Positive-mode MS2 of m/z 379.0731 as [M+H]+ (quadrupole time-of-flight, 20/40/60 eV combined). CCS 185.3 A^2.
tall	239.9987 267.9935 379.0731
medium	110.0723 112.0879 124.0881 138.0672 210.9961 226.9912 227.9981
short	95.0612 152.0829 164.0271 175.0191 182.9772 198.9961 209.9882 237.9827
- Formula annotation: C17H16Cl2N4O2
- Candidate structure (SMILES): Cc1ccc2c(Cl)cc(Cl)c(OCC(=O)Nc3cc(C)nn3C)c2n1
